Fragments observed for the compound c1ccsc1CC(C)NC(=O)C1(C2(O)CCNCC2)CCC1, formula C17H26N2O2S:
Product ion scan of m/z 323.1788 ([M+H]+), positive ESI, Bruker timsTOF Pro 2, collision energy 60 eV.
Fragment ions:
97.0114 100 C5H5S+
108.0816 23 C7H10N+
125.0427 17 C7H9S+
91.0550 17 C7H7+
79.0551 12 C6H7+
81.0707 10 C6H9+
107.0866 7 C8H11+
77.0396 7 C6H5+
136.1131 6 C9H14N+
109.1021 3 C8H13+
80.0503 3 C5H6N+
105.0710 3 C8H9+
96.0819 2 C6H10N+
93.0582 2 C6H7N+
124.1124 2 C8H14N+
CCS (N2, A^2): 175.9
